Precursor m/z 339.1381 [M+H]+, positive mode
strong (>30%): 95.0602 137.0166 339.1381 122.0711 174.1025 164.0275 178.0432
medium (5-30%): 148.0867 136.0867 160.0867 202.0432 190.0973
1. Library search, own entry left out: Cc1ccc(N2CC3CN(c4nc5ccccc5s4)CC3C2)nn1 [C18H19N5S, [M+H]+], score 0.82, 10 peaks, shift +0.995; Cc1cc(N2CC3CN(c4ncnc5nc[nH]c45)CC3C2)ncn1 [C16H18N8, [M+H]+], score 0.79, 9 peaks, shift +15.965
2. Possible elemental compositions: C9H19F5N6S (-1.1 ppm), C17H18N6S (-1.6 ppm), C13H20F6O3 (-2.5 ppm), C15H27ClO4S (-3.1 ppm), C11H23ClN6O2S (+4.9 ppm); 32 CHNOPSFCl formulas within 5 ppm
3. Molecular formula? C17H18N6S
4. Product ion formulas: 137.0166 C6H5N2S+, 122.0711 C6H8N3+, 95.0602 C5H7N2+
5. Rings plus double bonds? 12
6. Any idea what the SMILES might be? Cc1cncnc1N1CC2CN(c3nc4cnccc4s3)CC2C1
7. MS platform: Orbitrap ID-X
8. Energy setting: NCE 60
